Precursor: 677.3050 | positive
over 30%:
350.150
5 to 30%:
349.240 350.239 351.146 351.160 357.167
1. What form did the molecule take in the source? [2M+Na]+
2. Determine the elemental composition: C18H21N3O3
3. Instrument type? Bruker timsTOF Pro 2
4. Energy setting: 20 eV
5. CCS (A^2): 264.9
